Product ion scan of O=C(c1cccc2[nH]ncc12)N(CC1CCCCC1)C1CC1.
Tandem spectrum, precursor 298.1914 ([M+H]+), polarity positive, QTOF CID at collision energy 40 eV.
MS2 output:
dominant [>30%]:
117.0454 [C7H5N2+] 145.0411 [C8H5N2O+]
intermediate [5-30%]:
90.0345 [C6H4N+]
